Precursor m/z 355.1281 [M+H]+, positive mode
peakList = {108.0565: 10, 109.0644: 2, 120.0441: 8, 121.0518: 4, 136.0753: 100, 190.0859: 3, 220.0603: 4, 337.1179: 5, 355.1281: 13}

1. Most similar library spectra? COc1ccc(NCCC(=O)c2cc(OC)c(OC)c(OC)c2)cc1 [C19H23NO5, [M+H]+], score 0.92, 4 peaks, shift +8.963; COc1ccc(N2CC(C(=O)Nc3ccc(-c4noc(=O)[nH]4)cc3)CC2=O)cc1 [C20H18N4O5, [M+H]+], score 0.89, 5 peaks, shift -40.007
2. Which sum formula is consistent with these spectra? C19H18N2O5
3. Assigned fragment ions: 337.1179 C19H17N2O4+; 220.0603 C11H10NO4+; 136.0753 C8H10NO+; 120.0441 C7H6NO+; 108.0565 C7H8O+
4. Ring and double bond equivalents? 12
5. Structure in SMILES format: c1cc(NC(=O)C2CC(=O)N(c3cccc(OC)c3)C2)cc(C(=O)O)c1
6. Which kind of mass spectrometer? Orbitrap ID-X
7. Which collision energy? NCE 20/30/60 merged
